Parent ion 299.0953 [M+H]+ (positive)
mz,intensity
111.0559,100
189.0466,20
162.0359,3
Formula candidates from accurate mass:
C17H15ClN2O (+2.5 ppm), C15H11FN4O2 (+4.8 ppm), C15H19FOS2 (+6.3 ppm), C20H11FN2 (-8.7 ppm); 46 CHNOPSFCl formulas within 10 ppm
Which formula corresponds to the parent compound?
C15H11FN4O2
Q: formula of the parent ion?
C15H12FN4O2+
Translate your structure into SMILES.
N(C(=O)c1c[nH]nc1-c1ccccc1F)c1ccncc1O
Substance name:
3-(2-fluorophenyl)-N-(3-hydroxypyridin-4-yl)-1H-pyrazole-4-carboxamide
MS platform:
Bruker timsTOF Pro 2
Energy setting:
40 eV
Collision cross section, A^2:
165.8
